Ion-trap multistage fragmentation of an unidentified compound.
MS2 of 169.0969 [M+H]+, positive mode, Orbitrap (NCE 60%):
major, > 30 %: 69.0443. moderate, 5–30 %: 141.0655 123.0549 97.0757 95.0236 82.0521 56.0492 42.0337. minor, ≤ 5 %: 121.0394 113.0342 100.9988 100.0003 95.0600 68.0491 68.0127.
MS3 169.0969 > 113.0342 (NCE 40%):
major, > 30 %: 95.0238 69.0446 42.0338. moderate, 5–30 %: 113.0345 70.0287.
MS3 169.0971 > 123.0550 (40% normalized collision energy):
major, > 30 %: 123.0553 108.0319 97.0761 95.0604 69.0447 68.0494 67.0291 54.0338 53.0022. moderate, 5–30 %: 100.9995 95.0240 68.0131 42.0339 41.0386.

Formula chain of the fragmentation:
C8H13N2O2+ -(C4H8)-> C4H5N2O2+
C8H13N2O2+ -(C2H6O)-> C6H7N2O+
FORMULA	C8H12N2O2
SMILES	CCc1c(C(=O)O)cnn1CC
